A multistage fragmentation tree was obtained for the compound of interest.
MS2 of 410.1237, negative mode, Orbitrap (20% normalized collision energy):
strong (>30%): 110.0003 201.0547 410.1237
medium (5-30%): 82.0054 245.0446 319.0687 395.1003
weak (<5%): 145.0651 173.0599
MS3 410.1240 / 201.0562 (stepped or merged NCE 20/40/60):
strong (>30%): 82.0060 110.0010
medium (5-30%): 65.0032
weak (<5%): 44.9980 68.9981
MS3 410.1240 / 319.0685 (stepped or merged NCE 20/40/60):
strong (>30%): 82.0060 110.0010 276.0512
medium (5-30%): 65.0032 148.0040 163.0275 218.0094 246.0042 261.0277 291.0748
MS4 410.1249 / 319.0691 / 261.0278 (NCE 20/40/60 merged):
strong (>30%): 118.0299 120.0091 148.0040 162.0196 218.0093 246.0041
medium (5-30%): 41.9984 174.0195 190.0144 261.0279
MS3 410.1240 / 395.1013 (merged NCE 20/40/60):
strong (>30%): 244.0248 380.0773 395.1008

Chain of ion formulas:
C22H20NO7-, minus C10H11NO4 gives C12H9O3-
C22H20NO7-, minus C7H7 gives C15H13NO7-, minus C3H6O gives C12H7NO6-
C22H20NO7-, minus CH3 gives C21H17NO7-
- Precursor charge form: [M-H]-
- Chemical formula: C22H21NO7
- What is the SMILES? COc1cc(NC(=O)c2cc(=O)c(OCc3ccccc3)co2)cc(OC)c1OC
